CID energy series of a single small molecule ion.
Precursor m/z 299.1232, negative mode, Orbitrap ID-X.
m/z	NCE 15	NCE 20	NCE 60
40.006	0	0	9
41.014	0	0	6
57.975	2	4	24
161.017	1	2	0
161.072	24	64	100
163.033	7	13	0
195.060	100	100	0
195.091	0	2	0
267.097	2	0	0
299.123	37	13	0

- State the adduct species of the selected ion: [M-H]-
- Formula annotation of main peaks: 195.060 C9H11N2OS-; 163.033 C8H7N2S-; 57.975 CNS-
- Which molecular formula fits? C17H20N2OS
- Output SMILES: COc1ccccc1CNC(=S)NCCc1ccccc1
- So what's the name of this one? Thiourea, 1-(2-methoxybenzyl)-3-phenethyl-
